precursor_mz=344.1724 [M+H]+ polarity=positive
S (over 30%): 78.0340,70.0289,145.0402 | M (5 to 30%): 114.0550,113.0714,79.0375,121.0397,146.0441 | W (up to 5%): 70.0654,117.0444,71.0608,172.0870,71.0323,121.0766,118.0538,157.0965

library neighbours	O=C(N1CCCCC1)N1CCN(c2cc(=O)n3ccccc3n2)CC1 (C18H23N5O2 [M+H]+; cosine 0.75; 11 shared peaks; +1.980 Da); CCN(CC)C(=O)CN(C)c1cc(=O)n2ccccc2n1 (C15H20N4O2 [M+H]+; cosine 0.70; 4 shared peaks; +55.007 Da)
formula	C17H21N5O3
fragments	145.0402 C8H5N2O+; 114.0550 C5H8NO2+; 113.0714 C5H9N2O+; 78.0340 C5H4N+; 70.0289 C3H4NO+
smiles	O=C(N1CCOCC1)N1CCN(c2cc(=O)n3ccccc3n2)CC1
instrument	Bruker timsTOF Pro 2
collision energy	60 eV
ccs	176.4
